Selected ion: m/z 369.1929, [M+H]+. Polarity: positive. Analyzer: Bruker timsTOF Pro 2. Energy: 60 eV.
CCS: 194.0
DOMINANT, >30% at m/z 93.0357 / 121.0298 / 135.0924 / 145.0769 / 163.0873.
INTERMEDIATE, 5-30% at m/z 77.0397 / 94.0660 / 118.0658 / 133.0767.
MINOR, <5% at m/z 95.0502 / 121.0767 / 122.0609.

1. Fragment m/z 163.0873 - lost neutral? C11H14N2O2
2. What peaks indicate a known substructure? 77.0397 = phenyl
3. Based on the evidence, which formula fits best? C20H24N4O3
4. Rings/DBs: 11
5. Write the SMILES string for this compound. Cc1ncc(C(=O)N2CCN(C(=O)c3ccc(O)cc3)CC2)c(C(C)C)n1
6. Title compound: 4-{4-[2-methyl-4-(propan-2-yl)pyrimidine-5-carbonyl]piperazine-1-carbonyl}phenol
